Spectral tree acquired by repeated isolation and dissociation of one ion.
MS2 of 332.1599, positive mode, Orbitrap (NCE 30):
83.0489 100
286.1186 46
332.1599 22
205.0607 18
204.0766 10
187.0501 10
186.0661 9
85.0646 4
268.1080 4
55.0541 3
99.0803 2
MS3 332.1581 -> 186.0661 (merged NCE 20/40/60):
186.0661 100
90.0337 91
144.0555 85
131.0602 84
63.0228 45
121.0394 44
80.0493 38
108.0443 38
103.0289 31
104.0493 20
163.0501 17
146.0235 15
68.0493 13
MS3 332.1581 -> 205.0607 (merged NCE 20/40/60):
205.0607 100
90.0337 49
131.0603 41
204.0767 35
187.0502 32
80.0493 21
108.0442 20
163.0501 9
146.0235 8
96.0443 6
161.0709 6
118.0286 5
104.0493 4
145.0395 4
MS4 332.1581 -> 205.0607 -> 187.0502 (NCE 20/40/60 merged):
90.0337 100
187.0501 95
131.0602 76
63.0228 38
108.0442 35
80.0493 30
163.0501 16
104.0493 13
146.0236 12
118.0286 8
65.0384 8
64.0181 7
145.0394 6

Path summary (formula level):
C17H22N3O4+ -(C7H14O3)-> C10H8N3O+
{"adduct": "[M+H]+", "formula": "C17H21N3O4", "smiles": "CCOC1COCCC1NC(=O)c1cccn2c(=O)cc(C)nc12"}
